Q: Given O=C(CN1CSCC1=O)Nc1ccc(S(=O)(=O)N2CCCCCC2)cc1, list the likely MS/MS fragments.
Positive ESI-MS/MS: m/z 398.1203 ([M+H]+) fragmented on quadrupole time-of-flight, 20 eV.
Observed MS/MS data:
above 30% of base peak | 398.121 [C17H24N3O4S2+],144.012 [C5H6NO2S+],116.017 [C4H6NOS+]
5-30% | 299.015 [C11H11N2O4S2+],267.116 [C13H19N2O2S+],146.008,98.097 [C6H12N+],88.021 [C3H6NS+]
Collision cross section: 198.3
